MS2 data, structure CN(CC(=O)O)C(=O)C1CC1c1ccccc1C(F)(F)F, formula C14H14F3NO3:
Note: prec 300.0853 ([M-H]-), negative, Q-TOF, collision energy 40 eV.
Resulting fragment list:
Strong: 145.027; 211.037. Medium: 68.996; 145.046; 181.053; 196.077; 197.059; 254.078.
